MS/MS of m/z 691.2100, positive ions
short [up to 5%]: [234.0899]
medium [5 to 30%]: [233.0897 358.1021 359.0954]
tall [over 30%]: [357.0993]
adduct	[2M+Na]+
formula	C15H18N4O3S
fragments	357.0993 C15H18N4NaO3S+
smiles	O=C(CCc1nc(-c2ccsc2)no1)NC1CCCCNC1=O
instrument	Bruker timsTOF Pro 2
collision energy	20/40/60 eV combined
ccs	240.1
